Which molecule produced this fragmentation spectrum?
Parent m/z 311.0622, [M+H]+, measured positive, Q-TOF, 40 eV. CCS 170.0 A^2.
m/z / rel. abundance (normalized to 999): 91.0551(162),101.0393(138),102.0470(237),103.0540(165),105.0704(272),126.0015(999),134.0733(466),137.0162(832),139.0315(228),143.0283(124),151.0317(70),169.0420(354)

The [M+H]+ assignment implies a neutral mass of 311.0622 - 1.0073 = 310.0549 Da.
The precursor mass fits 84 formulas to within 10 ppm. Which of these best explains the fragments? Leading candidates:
C14H15ClN2O2S +2.1 ppm, 100%
C12H14N4O2S2 -2.9 ppm, 100%
C18H12FO2P -3.1 ppm, 100%
The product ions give C14H15ClN2O2S and C12H14N4O2S2 the same support; formula: C14H15ClN2O2S (+2.1 ppm, RDBE 8).
Main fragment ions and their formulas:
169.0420 C9H10ClO+, loss of C5H6N2OS
139.0315 C8H8Cl+, loss of C6H8N2O2S
137.0162 C6H5N2S+, loss of C8H11ClO2
126.0015 C5H4NOS+, loss of C9H12ClNO
105.0704 C8H9+, loss of C6H7ClN2O2S
103.0540 C8H7+, loss of C6H9ClN2O2S
102.0470 C8H6+, loss of C6H10ClN2O2S
Spectrum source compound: COCC(NC(=O)c1csnc1C)c1ccc(Cl)cc1, C14H15ClN2O2S.
